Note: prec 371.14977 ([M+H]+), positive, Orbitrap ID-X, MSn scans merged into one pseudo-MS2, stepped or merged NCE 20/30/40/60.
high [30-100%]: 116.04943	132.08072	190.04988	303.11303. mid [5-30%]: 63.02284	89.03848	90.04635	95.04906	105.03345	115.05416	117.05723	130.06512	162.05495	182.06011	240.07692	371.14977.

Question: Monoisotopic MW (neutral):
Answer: 370.1430
Question: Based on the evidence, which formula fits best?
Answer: C22H18N4O2
Question: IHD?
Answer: 16
Question: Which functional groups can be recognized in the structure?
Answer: amide; benzene ring; pyrazole
Question: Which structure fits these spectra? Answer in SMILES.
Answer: O=C(c1coc(-c2ccccc2)n1)N1CC(n2cccn2)Cc2ccccc21
